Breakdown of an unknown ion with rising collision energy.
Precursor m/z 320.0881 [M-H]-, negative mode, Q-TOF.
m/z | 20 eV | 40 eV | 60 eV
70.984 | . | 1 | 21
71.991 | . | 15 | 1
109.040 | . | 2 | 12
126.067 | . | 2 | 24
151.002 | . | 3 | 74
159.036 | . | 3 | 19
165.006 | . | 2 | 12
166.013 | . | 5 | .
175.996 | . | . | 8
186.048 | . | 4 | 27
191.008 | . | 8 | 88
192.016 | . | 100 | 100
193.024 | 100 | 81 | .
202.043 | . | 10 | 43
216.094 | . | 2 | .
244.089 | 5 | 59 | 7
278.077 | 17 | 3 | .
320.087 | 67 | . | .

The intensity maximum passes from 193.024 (C9H6FN2S-) at low energy to 192.016 (C9H5FN2S-) at high energy.
Major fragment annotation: 278.077 C13H13FN3OS-; 193.024 C9H6FN2S-; 192.016 C9H5FN2S-; 191.008 C9H4FN2S-; 109.040 C5H5N2O-
What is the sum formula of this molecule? C15H16FN3O2S
Enter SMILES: CC(=O)NC(C)(C)C(=O)Nc1nc(-c2ccc(F)cc2)cs1
